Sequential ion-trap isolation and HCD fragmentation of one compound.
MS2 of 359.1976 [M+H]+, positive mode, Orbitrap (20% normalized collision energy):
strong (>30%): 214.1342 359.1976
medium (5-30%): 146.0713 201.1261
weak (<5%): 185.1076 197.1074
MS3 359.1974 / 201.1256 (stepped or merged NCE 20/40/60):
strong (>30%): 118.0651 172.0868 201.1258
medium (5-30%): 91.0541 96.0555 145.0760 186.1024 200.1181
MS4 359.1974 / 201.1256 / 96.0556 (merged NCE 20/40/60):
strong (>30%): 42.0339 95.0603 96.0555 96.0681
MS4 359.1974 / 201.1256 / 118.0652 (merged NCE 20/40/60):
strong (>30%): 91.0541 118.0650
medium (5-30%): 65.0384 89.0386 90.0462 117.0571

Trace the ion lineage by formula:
C21H23N6+, minus C9H8N3 gives C12H15N3+
Question: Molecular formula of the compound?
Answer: C21H22N6
Question: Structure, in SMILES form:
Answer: CCc1c(NCc2ncnn2-c2ccccc2)cnn1-c1ccccc1C
Question: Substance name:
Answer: 5-ethyl-1-(2-methylphenyl)-N-[(1-phenyl-1H-1,2,4-triazol-5-yl)methyl]-1H-pyrazol-4-amine
